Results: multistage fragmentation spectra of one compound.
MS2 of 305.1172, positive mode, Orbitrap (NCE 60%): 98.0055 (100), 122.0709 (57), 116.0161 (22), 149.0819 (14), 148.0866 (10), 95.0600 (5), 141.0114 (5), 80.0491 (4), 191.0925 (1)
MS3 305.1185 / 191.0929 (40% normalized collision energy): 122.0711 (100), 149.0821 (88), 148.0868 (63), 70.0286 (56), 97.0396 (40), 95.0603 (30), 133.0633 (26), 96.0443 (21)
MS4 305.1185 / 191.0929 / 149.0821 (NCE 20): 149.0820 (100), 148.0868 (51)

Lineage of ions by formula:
C13H17N6OS+, minus C4H6N2S gives C9H11N4O+, minus C2H2O gives C7H9N4+
What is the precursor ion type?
[M+H]+
What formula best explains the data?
C13H16N6OS
Structure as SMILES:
c1(N2CCN(C(=O)NCc3nccs3)CC2)ncccn1
